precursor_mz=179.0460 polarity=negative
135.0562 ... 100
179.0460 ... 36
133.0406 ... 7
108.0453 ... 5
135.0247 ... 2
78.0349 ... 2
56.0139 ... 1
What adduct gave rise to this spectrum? [M-H]-
If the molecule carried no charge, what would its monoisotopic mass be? 180.0535
MolecularFormula: C8H8N2O3
MS2 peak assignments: 135.0562 C7H7N2O-; 133.0406 C7H5N2O-; 108.0453 C6H6NO-
Characteristic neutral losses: CO2 (carbon dioxide) to 135.0562; CH2O2 (formic acid (or H2O + CO)) to 133.0406
Superclass/class: Amino acids, peptides, and analogues
Proposed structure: O=C(O)CNC(=O)c1cccnc1
What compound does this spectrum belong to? Nicotinuric acid
MS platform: Orbitrap ID-X
Collision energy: NCE 20%
